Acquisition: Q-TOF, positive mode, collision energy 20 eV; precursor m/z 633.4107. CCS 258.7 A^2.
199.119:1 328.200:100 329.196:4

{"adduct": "[2M+Na]+", "formula": "C17H27N3O2", "precursor_ion": "C34H54N6NaO4+", "fragments": "328.200 C17H27N3NaO2+"}
